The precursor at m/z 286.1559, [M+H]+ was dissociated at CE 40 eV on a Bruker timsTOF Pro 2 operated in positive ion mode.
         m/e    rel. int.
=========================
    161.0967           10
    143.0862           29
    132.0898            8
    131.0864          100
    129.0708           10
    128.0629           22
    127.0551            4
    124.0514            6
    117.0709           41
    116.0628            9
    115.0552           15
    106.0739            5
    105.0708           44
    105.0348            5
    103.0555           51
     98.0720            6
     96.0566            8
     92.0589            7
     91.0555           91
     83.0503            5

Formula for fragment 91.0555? C7H7+
The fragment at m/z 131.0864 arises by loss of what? C6H9N3O2
Which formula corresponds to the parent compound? C16H19N3O2
Total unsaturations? 9
What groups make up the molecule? amide; benzene ring; pyrazole
Structure, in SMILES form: Cn1cc(NC(=O)C2(c3ccccc3)CCOCC2)cn1
Best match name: N-(1-methyl-1H-pyrazol-4-yl)-4-phenyloxane-4-carboxamide
